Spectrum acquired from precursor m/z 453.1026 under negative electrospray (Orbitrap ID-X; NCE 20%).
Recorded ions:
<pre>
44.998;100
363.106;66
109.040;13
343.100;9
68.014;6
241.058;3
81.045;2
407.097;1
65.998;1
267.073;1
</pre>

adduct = [M+HCOO]-
formula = C18H15F3N4O4
smiles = C1(=O)OC(CNc2ccon2)CN1c1cc(F)c(N2C=CC(=O)CC2)c(F)c1F
name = Contezolid
